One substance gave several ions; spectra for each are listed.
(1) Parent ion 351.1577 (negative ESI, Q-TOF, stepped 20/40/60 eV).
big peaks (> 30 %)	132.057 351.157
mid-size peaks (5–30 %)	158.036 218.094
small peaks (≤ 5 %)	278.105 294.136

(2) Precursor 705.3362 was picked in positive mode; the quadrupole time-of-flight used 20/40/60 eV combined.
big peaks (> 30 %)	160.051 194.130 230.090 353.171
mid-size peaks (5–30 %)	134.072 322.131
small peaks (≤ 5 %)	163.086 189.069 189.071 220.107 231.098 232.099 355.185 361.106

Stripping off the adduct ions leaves 352.1650 from 351.1577 as [M-H]-; 352.1645 from 705.3362 as [2M+H]+.
{"formula": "C18H20N6O2", "fragments": "from the [2M+H]+ precursor, 353.171 C18H21N6O2+, 322.131 C17H16N5O2+, 194.130 C10H16N3O+, 160.051 C8H6N3O+, 134.072 C7H8N3+", "smiles": "c1cccc2[nH]c(NC(=O)C3CCC(=O)N(C)C3c3ccnn3C)nc12"}
